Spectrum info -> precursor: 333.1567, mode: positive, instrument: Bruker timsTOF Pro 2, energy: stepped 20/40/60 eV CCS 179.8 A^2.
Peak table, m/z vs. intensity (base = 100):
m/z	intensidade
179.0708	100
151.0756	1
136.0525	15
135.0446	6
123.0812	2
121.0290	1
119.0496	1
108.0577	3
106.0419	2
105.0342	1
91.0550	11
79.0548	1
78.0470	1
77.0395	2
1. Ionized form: [M+H]+
2. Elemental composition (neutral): C16H20N4O4
3. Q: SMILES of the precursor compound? c1(C)c(C(=O)NC2CCOC2c2ncn[nH]2)ccc(OC)c1OC
4. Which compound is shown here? 3,4-dimethoxy-2-methyl-N-[(2R,3S)-2-(1H-1,2,4-triazol-5-yl)oxolan-3-yl]benzamide
